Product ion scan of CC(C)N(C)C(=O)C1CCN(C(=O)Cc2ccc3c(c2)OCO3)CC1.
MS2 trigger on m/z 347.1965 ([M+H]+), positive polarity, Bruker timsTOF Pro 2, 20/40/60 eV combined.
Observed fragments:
Dominant (above 30% of base peak):
112.0765 135.0449 347.1972
Intermediate (5-30%):
74.0968 77.0391 84.0812 185.1657
Minor (below 5%):
79.0546 94.0661 105.0346 274.1077 329.1865
Ion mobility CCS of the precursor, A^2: 185.1
